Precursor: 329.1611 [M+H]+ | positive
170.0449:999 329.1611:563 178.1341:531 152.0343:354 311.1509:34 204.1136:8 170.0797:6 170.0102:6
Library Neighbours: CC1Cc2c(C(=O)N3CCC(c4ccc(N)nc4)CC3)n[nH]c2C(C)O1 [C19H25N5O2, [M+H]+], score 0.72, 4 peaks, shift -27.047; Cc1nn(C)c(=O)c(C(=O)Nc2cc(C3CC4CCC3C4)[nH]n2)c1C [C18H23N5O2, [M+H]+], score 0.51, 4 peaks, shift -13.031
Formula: C17H20N4O3
Precursor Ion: C17H21N4O3+
Groups: amide; methoxy; pyridine; pyrazole
Smiles: COc1cc[nH]c(=O)c1C(=O)Nc1cc(C2CC3CCC2C3)[nH]n1
Instrument: Orbitrap ID-X
Collision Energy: NCE 20%
